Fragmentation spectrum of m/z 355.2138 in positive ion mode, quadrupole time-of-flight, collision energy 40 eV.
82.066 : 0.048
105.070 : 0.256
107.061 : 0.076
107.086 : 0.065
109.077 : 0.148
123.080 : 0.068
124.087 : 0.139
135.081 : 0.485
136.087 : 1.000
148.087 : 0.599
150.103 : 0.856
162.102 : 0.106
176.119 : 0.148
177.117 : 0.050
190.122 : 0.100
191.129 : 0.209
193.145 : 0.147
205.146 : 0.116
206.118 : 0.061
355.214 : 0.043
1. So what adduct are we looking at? [M+H]+
2. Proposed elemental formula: C20H26N4O2
3. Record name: 2-(3,5-dimethylphenoxy)-1-[4-(3,6-dimethylpyrazin-2-yl)piperazin-1-yl]ethan-1-one
4. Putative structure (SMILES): c1nc(C)c(N2CCN(C(=O)COc3cc(C)cc(C)c3)CC2)nc1C
